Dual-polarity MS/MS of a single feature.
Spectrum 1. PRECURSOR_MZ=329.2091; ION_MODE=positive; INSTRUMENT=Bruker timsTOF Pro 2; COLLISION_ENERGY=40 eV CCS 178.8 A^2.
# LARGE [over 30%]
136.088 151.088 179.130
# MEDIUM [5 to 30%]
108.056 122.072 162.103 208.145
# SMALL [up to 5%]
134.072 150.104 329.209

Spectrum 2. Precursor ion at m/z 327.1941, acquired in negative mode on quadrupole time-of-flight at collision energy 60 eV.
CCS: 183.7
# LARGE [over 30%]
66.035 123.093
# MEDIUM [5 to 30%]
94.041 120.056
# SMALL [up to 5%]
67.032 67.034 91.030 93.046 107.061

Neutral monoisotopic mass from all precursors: 328.2018 from 329.2091 as [M+H]+, 328.2014 from 327.1941 as [M-H]-.
FORMULA	C17H24N6O
FRAGMENTS	from the [M+H]+ precursor, 208.145 C11H18N3O+; 179.130 C9H15N4+; 151.088 C8H11N2O+; 136.088 C7H10N3+; 122.072 C6H8N3+
SMILES	CC(C)Cc1cc(C(=O)N2CCCN(c3cccnn3)CC2)[nH]n1
